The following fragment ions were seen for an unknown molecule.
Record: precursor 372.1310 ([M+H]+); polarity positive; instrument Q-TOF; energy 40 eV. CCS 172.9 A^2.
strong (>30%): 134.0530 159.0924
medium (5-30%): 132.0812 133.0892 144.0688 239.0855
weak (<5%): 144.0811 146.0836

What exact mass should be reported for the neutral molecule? 371.1228. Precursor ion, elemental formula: C15H20F2N5O2S+. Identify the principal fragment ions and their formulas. 239.0855 C11H15N2O2S+, 134.0530 C4H6F2N3+, 132.0812 C9H10N+. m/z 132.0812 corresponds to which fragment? C9H10N+. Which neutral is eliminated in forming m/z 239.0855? C4H5F2N3. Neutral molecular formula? C15H19F2N5O2S. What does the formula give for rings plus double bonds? 8. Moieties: aniline nitrogen; sulfonamide; benzene ring. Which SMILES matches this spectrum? CS(=O)(=O)N1CCc2c(cccc2NCc2ncnn2CC(F)F)C1.
